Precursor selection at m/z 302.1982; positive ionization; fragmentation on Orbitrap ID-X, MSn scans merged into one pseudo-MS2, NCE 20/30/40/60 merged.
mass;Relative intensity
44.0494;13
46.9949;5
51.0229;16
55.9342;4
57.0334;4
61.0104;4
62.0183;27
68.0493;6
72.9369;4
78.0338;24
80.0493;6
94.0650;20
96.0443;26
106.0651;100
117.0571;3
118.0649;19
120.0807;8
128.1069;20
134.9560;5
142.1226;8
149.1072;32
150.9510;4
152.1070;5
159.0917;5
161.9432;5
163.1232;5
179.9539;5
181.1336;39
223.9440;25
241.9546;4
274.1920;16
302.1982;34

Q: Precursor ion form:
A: [M+H]+
Q: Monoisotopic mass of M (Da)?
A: 301.1903
Q: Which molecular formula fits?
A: C16H23N5O
Q: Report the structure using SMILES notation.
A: COC1CCN(Cc2cn(CCc3ccccn3)nn2)CC1
